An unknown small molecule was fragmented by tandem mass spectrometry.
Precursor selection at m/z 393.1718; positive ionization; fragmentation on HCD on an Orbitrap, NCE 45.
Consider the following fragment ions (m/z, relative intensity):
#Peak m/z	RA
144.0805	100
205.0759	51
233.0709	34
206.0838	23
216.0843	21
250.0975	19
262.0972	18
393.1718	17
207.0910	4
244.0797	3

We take [M+H]+, so the intact neutral weighs 393.1718 - 1.0073 = 392.1645 Da.
56 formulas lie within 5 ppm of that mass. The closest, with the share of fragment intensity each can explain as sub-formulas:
C12H19F3N10O2 +0.2 ppm, 91%
C22H21FN4O2 -0.8 ppm, 91%
C13H23F2N8O2P -1.1 ppm, 91%
C25H20N4O +2.1 ppm, 91%
C15H18F2N10O +3.1 ppm, 79%
Candidate C25H20N4O preferred (+2.1 ppm, RDBE 18); candidates such as C12H19F3N10O2 achieve the same coverage only with more heteroatom kinds.
Product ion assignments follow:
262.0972 C16H12N3O+, loss of C9H9N
250.0975 C15H12N3O+, loss of C10H9N
233.0709 C15H9N2O+, loss of C10H12N2
207.0910 C14H11N2+, loss of C11H10N2O
206.0838 C14H10N2+, loss of C11H11N2O
205.0759 C14H9N2+, loss of C11H12N2O
144.0805 C10H10N+, loss of C15H11N3O
Fragment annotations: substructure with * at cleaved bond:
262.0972 *CNC(=O)c1cc(-c2ccncc2)nc2ccccc12
250.0975 *NC(=O)c1cc(-c2ccncc2)nc2ccccc12
233.0709 *C(=O)c1cc(-c2ccncc2)nc2ccccc12
207.0910 *c1cc(-c2ccncc2)nc2ccccc12
Formula C25H20N4O - structure O=C(NCCc1c[nH]c2ccccc12)c1cc(-c2ccncc2)nc2ccccc12.
What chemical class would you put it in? Quinoline carboxamides
